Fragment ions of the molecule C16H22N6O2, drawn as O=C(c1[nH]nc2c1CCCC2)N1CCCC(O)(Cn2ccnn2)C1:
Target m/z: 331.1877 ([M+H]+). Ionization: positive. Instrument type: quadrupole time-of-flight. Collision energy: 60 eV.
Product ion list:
peaks = [(77.040,9),(80.050,6),(91.055,4),(94.066,7),(96.081,16),(121.040,8),(149.072,100)]
